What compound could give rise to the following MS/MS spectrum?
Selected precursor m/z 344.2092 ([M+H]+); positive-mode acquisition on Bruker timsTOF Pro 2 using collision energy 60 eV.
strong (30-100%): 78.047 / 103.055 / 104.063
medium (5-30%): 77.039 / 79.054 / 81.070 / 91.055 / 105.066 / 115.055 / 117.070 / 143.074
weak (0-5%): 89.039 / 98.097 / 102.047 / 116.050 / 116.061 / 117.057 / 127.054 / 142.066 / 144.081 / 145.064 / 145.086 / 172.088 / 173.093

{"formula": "C18H25N5O2", "name": "3-{[1-(methoxymethyl)cyclobutyl]methyl}-1-{1-[4-(1H-1,2,3-triazol-1-yl)phenyl]ethyl}urea", "smiles": "COCC1(CNC(=O)NC(C)c2ccc(-n3ccnn3)cc2)CCC1"}
